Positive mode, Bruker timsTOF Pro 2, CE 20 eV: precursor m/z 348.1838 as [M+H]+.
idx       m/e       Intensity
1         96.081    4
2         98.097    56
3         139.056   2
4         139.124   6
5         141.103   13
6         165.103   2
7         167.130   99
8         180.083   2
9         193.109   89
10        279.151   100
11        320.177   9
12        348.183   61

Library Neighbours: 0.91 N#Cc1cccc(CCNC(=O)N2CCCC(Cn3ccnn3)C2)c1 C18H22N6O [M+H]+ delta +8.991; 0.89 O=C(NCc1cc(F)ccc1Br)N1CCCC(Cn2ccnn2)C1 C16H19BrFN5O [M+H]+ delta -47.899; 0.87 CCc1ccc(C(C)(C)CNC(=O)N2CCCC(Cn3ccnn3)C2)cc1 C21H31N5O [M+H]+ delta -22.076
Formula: C17H22FN5O2
Rdbe: 9
Smiles: COc1cc(F)cc(CNC(=O)N2CCCC(Cn3ccnn3)C2)c1
